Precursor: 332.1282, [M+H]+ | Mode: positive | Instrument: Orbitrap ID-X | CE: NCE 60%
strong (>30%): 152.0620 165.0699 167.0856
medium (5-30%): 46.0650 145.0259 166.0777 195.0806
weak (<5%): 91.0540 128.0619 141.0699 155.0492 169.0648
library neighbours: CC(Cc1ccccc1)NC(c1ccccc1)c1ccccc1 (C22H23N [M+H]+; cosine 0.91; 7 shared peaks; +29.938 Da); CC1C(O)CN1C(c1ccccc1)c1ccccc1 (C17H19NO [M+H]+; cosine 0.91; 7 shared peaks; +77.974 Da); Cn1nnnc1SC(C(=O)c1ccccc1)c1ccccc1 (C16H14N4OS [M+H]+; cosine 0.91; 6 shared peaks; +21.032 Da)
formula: C21H17NO3
fragments: 195.0806 C14H11O+; 167.0856 C13H11+; 166.0777 C13H10+; 165.0699 C13H9+; 152.0620 C12H8+
